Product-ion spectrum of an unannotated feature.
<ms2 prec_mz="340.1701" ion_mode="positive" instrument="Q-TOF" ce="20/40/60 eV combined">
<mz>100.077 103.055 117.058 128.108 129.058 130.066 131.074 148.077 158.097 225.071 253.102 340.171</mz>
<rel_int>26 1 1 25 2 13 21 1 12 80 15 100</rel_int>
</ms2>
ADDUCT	[M+H]+
FORMULA	C16H25N3O3S
NAME	N-methyl-1-[3-(morpholin-4-yl)propyl]-2,3-dihydro-1H-indole-6-sulfonamide
SMILES	CNS(=O)(=O)c1ccc2c(c1)N(CCCN1CCOCC1)CC2
